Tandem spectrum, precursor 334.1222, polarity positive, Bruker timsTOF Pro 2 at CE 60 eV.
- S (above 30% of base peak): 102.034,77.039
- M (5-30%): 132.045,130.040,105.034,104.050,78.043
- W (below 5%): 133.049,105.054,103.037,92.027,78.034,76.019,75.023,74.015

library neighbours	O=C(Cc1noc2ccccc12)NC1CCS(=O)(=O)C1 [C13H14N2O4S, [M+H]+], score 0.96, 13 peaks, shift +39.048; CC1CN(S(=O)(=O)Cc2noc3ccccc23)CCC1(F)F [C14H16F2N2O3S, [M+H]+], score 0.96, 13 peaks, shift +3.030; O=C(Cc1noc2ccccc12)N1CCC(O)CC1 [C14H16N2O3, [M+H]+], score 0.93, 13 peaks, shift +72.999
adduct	[M+H]+
formula	C16H19N3O3S
diagnostic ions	77.039 = phenyl
smiles	N#CCCN(CC1CCC1)S(=O)(=O)Cc1noc2ccccc12
